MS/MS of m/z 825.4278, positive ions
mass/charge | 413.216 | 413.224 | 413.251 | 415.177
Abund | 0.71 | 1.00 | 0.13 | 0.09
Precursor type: [2M+H]+
MolecularFormula: C22H28N4O4
Which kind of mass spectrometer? Bruker timsTOF Pro 2
Energy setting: 20 eV
CCS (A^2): 287.6
